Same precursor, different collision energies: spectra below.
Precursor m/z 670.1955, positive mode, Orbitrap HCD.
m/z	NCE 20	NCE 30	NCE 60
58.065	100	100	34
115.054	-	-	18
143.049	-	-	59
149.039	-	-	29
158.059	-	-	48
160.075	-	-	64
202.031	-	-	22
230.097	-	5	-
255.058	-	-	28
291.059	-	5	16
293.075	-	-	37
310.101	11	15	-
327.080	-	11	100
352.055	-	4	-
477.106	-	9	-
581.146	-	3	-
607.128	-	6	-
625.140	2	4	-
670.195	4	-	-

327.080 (C17H15N2O3S+) becomes the base peak at high energy, while 58.065 (C3H8N+) holds that role at low energy.
Q: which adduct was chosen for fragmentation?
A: [M+H]+
Q: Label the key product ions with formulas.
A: 327.080 C17H15N2O3S+; 310.101 C17H16N3OS+; 293.075 C17H13N2OS+; 291.059 C17H11N2OS+; 160.075 C10H10NO+; 149.039 C9H6FO+; 115.054 C9H7+; 58.065 C3H8N+
Q: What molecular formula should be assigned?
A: C35H32FN5O4S2
Q: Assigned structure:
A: CN(C)CC#Cc1ccc(OCCCc2sc(N3CCc4cccc(C(=O)Nc5nc6ccccc6s5)c4C3)nc2C(=O)O)c(F)c1
